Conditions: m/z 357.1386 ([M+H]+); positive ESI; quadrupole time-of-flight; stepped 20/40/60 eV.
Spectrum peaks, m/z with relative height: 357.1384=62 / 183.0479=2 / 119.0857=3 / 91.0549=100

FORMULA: C18H20N4O2S
GROUPS: sulfonamide; benzene ring
SMILES: CC(C)c1cccc(S(=O)(=O)Nc2cn(Cc3ccccc3)nn2)c1
NAME: N-(1-benzyl-1H-1,2,3-triazol-4-yl)-3-(propan-2-yl)benzene-1-sulfonamide
